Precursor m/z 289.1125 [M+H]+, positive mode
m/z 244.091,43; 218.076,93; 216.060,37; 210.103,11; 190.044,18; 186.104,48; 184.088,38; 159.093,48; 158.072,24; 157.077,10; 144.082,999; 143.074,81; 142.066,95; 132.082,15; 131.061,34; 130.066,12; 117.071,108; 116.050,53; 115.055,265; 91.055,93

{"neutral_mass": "288.1045", "candidate_formulas": "C14H16N4OS (+2.6 ppm), C10H16N4O6 (-6.1 ppm), C11H22F2O2S2 (+8.0 ppm); 35 CHNOPSFCl formulas within 10 ppm", "formula": "C14H16N4OS", "fragments": "244.091 C13H14N3S+; 218.076 C11H12N3S+; 216.060 C11H10N3S+; 186.104 C11H12N3+; 184.088 C11H10N3+; 117.071 C9H9+; 115.055 C9H7+; 91.055 C7H7+", "rdbe": "9", "smiles": "CC(Sc1n[nH]c(-c2ccc3c(c2)CCC3)n1)C(N)=O", "instrument": "Bruker timsTOF Pro 2", "collision_energy": "60 eV", "ccs": "168.9"}
